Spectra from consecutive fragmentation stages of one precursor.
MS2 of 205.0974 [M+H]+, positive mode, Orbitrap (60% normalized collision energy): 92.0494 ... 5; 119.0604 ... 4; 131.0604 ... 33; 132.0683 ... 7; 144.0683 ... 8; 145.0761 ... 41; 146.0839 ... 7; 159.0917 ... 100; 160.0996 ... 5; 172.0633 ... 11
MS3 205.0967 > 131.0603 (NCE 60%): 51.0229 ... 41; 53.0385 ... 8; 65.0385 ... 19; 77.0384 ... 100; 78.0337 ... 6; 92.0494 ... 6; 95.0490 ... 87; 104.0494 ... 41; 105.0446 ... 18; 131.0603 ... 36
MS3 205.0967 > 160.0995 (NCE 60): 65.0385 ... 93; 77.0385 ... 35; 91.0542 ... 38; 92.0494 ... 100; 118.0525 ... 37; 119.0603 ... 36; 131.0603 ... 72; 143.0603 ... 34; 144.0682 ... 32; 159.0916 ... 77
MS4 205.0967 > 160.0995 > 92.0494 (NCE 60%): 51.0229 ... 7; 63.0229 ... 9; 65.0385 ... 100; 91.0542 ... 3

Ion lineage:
C11H13N2O2+ -(C3H6O2)-> C8H7N2+
C11H13N2O2+ -(CHO2)-> C10H12N2+
Question: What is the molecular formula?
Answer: C11H12N2O2
Question: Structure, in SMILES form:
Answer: CCc1nc2ccccc2n1CC(=O)O
